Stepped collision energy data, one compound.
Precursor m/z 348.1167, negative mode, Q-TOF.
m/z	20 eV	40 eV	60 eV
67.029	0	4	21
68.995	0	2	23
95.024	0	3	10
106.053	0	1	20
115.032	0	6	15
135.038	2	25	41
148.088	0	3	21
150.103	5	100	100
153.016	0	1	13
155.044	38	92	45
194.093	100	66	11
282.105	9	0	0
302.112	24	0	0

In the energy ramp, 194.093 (C9H12N3O2-) starts as the base peak and 150.103 (C8H12N3-) ends as it.
{"adduct": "[M-H]-", "fragments": "302.112 C16H14F2N3O-; 194.093 C9H12N3O2-; 153.016 C8H3F2O-; 150.103 C8H12N3-; 148.088 C8H10N3-; 95.024 C4H3N2O-; 67.029 C3H3N2-", "formula": "C17H17F2N3O3", "name": "5-{1-[2-(2,3-difluorophenyl)acetyl]piperidin-2-yl}-1H-pyrazole-4-carboxylic acid", "smiles": "O=C(O)c1cn[nH]c1C1CCCCN1C(=O)Cc1cccc(F)c1F"}
